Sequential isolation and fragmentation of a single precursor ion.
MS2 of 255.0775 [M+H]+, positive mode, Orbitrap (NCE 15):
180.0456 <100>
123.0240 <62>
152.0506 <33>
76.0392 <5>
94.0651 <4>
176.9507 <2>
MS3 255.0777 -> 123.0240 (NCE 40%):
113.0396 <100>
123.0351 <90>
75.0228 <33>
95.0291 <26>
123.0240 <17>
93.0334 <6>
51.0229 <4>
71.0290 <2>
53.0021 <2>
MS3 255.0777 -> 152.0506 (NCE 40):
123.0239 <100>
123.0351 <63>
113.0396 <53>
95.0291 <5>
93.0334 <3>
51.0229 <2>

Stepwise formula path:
C11H12FN2O4+ -(C4H8N2O3)-> C7H4FO+
C11H12FN2O4+ -(C3H5NO3)-> C8H7FNO+
Question: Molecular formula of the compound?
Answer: C11H11FN2O4
Question: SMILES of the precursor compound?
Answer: O=C(O)CNC(=O)CNC(=O)c1ccc(F)cc1
